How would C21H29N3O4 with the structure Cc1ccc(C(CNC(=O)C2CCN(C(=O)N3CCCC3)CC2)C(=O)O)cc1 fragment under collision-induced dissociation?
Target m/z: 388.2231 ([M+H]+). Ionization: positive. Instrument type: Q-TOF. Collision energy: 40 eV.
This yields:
S, 30-100%: 98.061 [C5H8NO+]; 112.076 [C6H10NO+]; 117.070 [C9H9+]; 121.065 [C8H9O+]; 134.097 [C9H12N+]; 145.065 [C10H9O+]
M, 5-30%: 84.081 [C5H10N+]; 93.071 [C7H9+]; 128.071 [C6H10NO2+]; 163.076 [C10H11O2+]; 271.145 [C16H19N2O2+]; 273.160 [C16H21N2O2+]
Ion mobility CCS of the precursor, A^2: 191.6
